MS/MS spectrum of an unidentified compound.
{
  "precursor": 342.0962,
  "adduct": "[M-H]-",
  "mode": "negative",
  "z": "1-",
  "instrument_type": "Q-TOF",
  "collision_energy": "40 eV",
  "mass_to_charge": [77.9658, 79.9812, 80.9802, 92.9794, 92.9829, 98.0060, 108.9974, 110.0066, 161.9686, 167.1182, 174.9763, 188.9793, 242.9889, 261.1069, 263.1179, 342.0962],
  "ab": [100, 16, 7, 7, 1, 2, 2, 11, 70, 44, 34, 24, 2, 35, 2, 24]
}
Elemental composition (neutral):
C14H21N3O3S2
Structure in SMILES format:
C1CCN(C(C(=O)NCc2ccc(S(N)(=O)=O)s2)C2CC2)C1
